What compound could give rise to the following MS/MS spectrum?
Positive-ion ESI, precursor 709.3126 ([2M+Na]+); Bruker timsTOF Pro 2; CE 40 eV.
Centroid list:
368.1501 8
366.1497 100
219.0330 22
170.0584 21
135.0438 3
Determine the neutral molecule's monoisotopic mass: 343.1606. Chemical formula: C20H25NO2S. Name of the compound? 3-[(4-tert-butylphenyl)methanesulfinyl]-N-phenylpropanamide. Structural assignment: CC(C)(C)c1ccc(CS(=O)CCC(=O)Nc2ccccc2)cc1.
